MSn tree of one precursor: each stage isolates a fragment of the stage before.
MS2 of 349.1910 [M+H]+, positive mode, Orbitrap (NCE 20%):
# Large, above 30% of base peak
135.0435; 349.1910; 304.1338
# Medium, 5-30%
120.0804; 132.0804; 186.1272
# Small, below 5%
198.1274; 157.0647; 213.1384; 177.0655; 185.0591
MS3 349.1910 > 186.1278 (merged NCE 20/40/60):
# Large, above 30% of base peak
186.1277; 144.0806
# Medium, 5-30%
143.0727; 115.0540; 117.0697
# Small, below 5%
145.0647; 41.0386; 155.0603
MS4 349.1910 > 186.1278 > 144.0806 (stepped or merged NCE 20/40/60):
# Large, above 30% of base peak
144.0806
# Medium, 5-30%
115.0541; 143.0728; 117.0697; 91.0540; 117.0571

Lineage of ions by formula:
C22H25N2O2+ -(C9H9NO2)-> C13H16N+ -(C3H6)-> C10H10N+
formula: C22H24N2O2
smiles: CCCn1cc2c3c(cccc31)CN(C(=O)c1ccc(OC)cc1)CC2
